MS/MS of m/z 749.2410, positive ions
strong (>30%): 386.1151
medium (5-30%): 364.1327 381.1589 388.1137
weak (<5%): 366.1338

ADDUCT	[2M+Na]+
NEUTRAL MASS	363.1253
FORMULA	C17H21N3O4S
INSTRUMENT	Bruker timsTOF Pro 2
COLLISION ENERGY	20 eV
CCS	267.8
